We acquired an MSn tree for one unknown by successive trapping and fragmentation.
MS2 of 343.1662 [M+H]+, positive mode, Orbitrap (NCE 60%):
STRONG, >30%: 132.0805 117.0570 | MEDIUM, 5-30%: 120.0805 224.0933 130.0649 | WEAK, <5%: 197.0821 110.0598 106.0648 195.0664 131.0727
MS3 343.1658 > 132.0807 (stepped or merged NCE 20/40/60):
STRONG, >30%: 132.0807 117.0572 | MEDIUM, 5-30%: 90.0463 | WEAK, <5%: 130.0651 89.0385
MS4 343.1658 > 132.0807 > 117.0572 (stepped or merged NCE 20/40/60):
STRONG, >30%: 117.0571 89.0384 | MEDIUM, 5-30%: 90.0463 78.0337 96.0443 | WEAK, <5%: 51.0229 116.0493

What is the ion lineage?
C20H19N6+ -(C11H9N5)-> C9H10N+ -(CH3)-> C8H7N+
{"formula": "C20H18N6", "smiles": "n1cnc(N2CCC(c3ccccn3)C2)c2cnn(-c3ccccc3)c12"}
